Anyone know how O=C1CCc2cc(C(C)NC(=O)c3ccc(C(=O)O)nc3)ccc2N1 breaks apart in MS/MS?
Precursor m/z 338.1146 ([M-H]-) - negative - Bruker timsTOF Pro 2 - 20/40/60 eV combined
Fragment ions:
s [30-100%] | 294.1258
m [5-30%] | 146.0612; 172.0774; 338.1156
w [0-5%] | 78.0358
